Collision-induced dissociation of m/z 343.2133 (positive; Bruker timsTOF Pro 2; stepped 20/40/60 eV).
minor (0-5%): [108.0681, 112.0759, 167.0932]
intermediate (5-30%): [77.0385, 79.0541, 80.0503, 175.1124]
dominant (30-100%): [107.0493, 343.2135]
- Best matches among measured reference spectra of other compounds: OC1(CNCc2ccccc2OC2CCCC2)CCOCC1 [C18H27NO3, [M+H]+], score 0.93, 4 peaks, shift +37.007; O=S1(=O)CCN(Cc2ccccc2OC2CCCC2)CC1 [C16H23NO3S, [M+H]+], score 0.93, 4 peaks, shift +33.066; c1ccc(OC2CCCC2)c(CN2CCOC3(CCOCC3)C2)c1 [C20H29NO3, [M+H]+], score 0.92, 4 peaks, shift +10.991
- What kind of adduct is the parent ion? [M+H]+
- Formulas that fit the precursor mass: C11H28ClFN8O (+0.5 ppm), C10H28FN8O2P (+1.0 ppm), C19H26N4O2 (+1.3 ppm), C13H28F2N4O4 (-5.4 ppm), C15H32ClFN2O3 (-7.4 ppm); 34 CHNOPSFCl formulas within 10 ppm
- Molecular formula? C19H26N4O2
- The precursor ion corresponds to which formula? C19H27N4O2+
- Annotate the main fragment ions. 175.1124 C12H15O+; 112.0759 C6H10NO+; 107.0493 C7H7O+; 80.0503 C5H6N+; 79.0541 C6H7+; 77.0385 C6H5+
- Putative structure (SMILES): [nH]1cc(C2CN(Cc3cccc(OC4CCCC4)c3)CC2OC)nn1
- Best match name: 4-[(3S,4S)-1-{[3-(cyclopentyloxy)phenyl]methyl}-4-methoxypyrrolidin-3-yl]-1H-1,2,3-triazole
